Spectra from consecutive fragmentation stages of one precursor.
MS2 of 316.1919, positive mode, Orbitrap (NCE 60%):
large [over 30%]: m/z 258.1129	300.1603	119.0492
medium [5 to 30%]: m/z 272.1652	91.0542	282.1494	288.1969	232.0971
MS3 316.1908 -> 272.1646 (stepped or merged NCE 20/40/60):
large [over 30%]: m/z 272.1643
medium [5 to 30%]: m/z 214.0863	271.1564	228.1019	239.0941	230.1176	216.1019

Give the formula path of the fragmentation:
C19H26NO3+ -(C2H4O)-> C17H22NO2+
Adduct: [M+H]+
Formula: C19H25NO3
Smiles: COc1cc2c(cc1OC)C1=CC(=O)C(CC(C)C)CN1CC2
